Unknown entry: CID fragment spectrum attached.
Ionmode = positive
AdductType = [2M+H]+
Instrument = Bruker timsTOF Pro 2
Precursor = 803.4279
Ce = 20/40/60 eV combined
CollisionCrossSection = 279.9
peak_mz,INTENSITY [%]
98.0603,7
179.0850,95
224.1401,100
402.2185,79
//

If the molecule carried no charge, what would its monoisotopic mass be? 401.2097
Fragment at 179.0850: C6H15N2O2S+
Anyone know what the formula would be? C17H31N5O4S
Count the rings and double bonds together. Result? 5
What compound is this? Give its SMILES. CS(=O)(=O)NC1CCCN(C(=O)NC2CCCN(C(=O)N3CCCC3)C2)C1
